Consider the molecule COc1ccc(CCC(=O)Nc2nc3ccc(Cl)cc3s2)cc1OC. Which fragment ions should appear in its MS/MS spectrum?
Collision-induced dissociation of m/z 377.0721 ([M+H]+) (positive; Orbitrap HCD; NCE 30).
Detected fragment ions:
151.075:0.211 = C9H11O2+, 184.994:1.000 = C7H6ClN2S+
